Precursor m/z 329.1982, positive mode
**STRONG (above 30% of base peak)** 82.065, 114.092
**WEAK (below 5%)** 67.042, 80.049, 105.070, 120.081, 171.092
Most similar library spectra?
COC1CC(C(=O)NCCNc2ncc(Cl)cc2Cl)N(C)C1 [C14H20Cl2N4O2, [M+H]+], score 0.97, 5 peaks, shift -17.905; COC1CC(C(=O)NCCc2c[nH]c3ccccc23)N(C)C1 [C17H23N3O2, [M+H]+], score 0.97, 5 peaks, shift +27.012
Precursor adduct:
[M+H]+
Predicted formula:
C18H24N4O2
State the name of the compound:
(2S,4S)-4-methoxy-1-methyl-N-({2-[(1H-pyrazol-1-yl)methyl]phenyl}methyl)pyrrolidine-2-carboxamide
Connectivity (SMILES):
COC1CC(C(=O)NCc2ccccc2Cn2cccn2)N(C)C1
Which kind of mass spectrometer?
Bruker timsTOF Pro 2
Energy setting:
40 eV
Collision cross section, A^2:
175.0
